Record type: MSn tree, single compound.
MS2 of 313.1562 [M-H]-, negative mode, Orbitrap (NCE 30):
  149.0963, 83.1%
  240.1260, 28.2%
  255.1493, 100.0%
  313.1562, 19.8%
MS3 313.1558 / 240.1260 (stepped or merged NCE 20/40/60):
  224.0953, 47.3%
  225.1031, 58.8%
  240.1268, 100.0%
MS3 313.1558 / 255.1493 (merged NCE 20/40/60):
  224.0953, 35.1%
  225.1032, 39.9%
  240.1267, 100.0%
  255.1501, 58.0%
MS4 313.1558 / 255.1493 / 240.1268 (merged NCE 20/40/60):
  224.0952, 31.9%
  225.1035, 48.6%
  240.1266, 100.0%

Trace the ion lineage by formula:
C18H21N2O3-, minus C3H5O2 gives C15H16N2O-
C18H21N2O3-, minus C2H2O2 gives C16H19N2O-, minus CH3 gives C15H16N2O-
Question: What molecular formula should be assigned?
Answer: C18H22N2O3
Question: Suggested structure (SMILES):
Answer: COc1ccc(NC(=O)COc2ccc(C(C)(C)C)cc2)cn1
